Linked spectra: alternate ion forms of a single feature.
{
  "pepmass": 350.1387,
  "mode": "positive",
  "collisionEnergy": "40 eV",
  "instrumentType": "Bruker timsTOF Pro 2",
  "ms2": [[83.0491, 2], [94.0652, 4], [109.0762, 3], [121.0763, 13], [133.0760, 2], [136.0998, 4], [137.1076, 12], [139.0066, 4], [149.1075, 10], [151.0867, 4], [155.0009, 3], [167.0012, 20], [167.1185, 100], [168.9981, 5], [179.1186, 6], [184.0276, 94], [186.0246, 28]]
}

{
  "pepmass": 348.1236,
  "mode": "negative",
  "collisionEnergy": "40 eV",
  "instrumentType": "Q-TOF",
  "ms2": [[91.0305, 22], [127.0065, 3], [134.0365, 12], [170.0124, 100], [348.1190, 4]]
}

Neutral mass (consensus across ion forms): 349.1314 from 350.1387 as [M+H]+, 349.1309 from 348.1236 as [M-H]-
- Formula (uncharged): C16H20ClN5O2
- Product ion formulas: from the [M-H]- precursor, 170.0124 C6H5ClN3O-; 134.0365 C6H4N3O-; 91.0305 C5H3N2-
- Predicted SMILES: CCn1nccc1C1OCCC1CNc1ncc(C(N)=O)cc1Cl
